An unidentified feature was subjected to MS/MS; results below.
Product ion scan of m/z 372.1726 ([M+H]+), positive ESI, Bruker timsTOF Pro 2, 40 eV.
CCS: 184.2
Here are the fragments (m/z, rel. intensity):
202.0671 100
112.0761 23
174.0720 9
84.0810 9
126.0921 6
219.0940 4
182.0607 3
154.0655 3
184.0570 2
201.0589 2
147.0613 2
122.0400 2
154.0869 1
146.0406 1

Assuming [M+H]+, what neutral mass results? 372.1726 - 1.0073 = 371.1653 Da.
Accurate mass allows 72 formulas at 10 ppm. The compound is C20H22FN3O3 (+2.2 ppm, 11 rings plus double bonds).
Fragment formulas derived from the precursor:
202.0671 C12H9FNO+, loss of C8H14N2O2
174.0720 C11H9FN+, loss of C9H14N2O3
126.0921 C7H12NO+, loss of C13H11FN2O2
112.0761 C6H10NO+, loss of C14H13FN2O2
84.0810 C5H10N+, loss of C15H13FN2O3; tetrahydropyridinium (piperidine type)
Substructure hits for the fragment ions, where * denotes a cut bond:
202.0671 *Cc1ccc(Oc2cccc(F)c2)nc1
126.0921 *C1CCCN(C(C)=O)C1
84.0810 *C1CCCN(*)C1
Hit: 1-acetyl-N-{[6-(3-fluorophenoxy)pyridin-3-yl]methyl}piperidine-3-carboxamide, C20H22FN3O3, CC(=O)N1CCCC(C(=O)NCc2ccc(Oc3cccc(F)c3)nc2)C1
